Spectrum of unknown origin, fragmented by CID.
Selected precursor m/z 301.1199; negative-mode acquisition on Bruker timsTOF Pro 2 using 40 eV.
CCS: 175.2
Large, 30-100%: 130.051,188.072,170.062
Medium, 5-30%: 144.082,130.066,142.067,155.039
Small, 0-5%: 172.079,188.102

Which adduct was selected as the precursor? [M-H]-
Calc. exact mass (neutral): 302.1267
Precursor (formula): C16H17N2O4-
Major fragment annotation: 170.062 C11H8NO-; 144.082 C10H10N-; 142.067 C10H8N-; 130.066 C9H8N-; 130.051 C5H8NO3-
Which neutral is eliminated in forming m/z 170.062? C5H9NO3
Formula: C16H18N2O4
Rings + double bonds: 9
Functional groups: carboxylic acid, amide, benzene ring, indole, morpholine
Any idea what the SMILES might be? Cc1cn(CC(=O)N2CCOCC2C(=O)O)c2ccccc12
Exam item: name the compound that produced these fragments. 4-[2-(3-methyl-1H-indol-1-yl)acetyl]morpholine-3-carboxylic acid
